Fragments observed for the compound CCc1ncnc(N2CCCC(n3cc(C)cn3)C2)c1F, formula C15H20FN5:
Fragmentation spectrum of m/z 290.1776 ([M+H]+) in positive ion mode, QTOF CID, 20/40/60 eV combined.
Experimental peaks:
strong (>30%): 180.0942 208.1253 290.1781
medium (5-30%): 154.0785 160.0878 165.0711
weak (<5%): 112.0445 125.0515 126.0617 139.0568 142.0782 152.0633 188.1191
Ion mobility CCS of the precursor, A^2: 163.1
